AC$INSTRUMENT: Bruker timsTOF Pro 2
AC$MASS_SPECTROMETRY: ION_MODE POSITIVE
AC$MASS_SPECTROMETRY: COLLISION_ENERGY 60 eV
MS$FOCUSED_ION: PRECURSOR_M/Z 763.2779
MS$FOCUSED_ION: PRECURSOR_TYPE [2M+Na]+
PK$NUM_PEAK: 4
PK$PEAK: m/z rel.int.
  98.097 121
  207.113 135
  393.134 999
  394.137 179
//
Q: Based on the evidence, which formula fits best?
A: C19H19FN4O3
Q: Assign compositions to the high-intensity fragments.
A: 393.134 C19H19FN4NaO3+; 207.113 C11H15N2O2+; 98.097 C6H12N+
Q: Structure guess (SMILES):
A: O=C(Cc1ccon1)N1CCCCCC1c1noc(-c2ccc(F)cc2)n1
